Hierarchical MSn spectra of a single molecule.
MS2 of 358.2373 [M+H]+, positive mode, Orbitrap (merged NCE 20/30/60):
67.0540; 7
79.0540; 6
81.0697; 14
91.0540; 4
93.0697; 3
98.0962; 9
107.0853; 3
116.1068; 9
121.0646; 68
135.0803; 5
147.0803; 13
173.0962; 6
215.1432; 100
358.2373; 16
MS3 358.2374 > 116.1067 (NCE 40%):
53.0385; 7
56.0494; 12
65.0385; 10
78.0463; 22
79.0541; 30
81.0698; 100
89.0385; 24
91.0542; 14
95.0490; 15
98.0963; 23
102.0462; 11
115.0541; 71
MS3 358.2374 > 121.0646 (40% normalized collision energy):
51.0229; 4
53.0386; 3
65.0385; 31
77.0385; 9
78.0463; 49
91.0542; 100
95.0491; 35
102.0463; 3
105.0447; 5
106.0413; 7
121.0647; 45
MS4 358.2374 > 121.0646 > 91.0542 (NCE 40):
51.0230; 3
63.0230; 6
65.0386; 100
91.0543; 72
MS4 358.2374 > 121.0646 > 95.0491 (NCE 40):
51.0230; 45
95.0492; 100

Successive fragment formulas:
C22H32NO3+ -(C16H18O2)-> C6H14NO+
C22H32NO3+ -(C14H23NO2)-> C8H9O+ -(CH2O)-> C7H7+
C22H32NO3+ -(C14H23NO2)-> C8H9O+ -(C2H2)-> C6H7O+
1. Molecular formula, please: C22H31NO3
2. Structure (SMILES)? COc1cccc(CC2(C(=O)NC3CCCCC3O)CC3CCC2C3)c1
